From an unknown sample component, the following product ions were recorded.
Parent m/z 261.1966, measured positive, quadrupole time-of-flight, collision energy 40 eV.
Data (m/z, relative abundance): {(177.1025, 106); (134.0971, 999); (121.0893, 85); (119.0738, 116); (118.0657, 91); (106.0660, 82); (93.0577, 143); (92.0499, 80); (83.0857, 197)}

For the [M+H]+ case the neutral comes to 261.1966 - 1.0073 = 260.1893 Da.
The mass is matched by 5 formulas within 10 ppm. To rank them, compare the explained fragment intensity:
C16H24N2O +1.8 ppm, 100%
C9H21FN8 +7.7 ppm, 34%
C14H29O2P -4.6 ppm, 10%
C15H29ClO -5.3 ppm, 10%
Formula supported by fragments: C16H24N2O, +1.8 ppm, RDBE 6.
Annotated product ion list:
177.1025 C10H13N2O+, loss of C6H12
134.0971 C9H12N+, loss of C7H13NO
119.0738 C8H9N+, loss of C8H16NO
93.0577 C6H7N+, loss of C10H18NO
83.0857 C6H11+, loss of C10H14N2O
The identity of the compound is CC(C)(C(=O)NCC(C)(C)c1ccccn1)C1CC1, formula C16H24N2O.
